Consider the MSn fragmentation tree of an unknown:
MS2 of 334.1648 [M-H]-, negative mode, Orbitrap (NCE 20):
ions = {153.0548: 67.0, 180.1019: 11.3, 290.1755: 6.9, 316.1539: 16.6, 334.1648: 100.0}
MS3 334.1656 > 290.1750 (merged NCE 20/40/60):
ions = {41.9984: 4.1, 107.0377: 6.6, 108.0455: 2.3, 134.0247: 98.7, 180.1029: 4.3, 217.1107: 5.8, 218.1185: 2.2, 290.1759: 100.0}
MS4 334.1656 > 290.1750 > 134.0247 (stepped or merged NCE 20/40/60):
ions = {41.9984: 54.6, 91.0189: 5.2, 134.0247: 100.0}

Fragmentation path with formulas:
C18H24NO5- -(CO2)-> C17H24NO3- -(C10H20O)-> C7H4NO2-
FORMULA	C18H25NO5
SMILES	CCOCCOc1cccc(NC(=O)C2CCCCC2C(=O)O)c1
